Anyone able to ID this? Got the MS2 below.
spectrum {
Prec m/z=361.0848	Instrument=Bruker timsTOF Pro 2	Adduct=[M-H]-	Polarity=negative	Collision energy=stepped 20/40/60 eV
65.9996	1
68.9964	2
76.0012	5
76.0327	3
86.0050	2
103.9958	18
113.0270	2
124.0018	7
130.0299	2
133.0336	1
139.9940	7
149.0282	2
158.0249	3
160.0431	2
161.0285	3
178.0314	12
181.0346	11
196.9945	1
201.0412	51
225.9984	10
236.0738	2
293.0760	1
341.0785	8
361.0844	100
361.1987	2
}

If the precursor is [M-H]-, then M = 361.0848 + 1.0073 = 362.0921 Da.
formula_candidates=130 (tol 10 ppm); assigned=C15H17F3N2O3S; error=+2.4 ppm; rdbe=7
Product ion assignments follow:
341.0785 C15H15F2N2O3S-, loss of hydrogen fluoride (FH)
225.9984 C9H5FNO3S-, loss of C6H11F2N
139.9940 C6H4O2S-, loss of C9H12F3N2O
124.0018 C3HF3NO-, loss of C12H15NO2S
103.9958 C3F2NO-, loss of C12H16FNO2S
76.0012 C2F2N-, loss of C13H16FNO3S
Give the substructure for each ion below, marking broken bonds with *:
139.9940 *c1ccc(S(*)(=O)=O)cc1
124.0018 *C(=O)NCC(F)(F)F
ID: C=CCN(C1CC1)S(=O)(=O)c1ccc(C(=O)NCC(F)(F)F)cc1  FORMULA: C15H17F3N2O3S
